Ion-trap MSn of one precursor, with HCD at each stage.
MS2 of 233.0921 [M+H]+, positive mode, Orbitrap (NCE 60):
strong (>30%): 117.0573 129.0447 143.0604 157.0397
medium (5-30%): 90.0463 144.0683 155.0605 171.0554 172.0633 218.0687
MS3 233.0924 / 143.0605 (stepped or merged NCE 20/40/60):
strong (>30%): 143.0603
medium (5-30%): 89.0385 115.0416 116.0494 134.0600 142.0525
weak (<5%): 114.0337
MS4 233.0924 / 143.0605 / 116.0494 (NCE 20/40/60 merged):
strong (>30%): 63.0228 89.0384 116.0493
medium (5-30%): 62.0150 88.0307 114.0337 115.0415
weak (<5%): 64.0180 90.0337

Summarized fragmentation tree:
C12H13N2O3+, minus C3H6O3 gives C9H7N2+, minus CHN gives C8H6N+
- Identify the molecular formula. C12H12N2O3
- Any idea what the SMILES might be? COc1ccc(C)cc1-n1ccc(C(=O)O)n1
